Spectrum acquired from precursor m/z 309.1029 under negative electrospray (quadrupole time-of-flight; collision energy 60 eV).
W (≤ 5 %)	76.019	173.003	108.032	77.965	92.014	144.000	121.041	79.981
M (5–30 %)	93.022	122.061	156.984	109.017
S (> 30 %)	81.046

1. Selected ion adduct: [M-H]-
2. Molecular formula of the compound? C13H18N4O3S
3. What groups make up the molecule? sulfonamide, pyridine, pyrazole
4. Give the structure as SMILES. CCOc1ccc(S(=O)(=O)NCCn2cc(C)cn2)cn1
